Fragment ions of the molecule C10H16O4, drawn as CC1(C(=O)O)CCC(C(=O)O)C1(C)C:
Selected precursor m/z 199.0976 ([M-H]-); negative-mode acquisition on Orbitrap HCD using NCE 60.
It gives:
{"ms2": [[155.1069, 100], [85.0288, 9, "C4H5O2-"], [71.0133, 5, "C3H3O2-"]]}
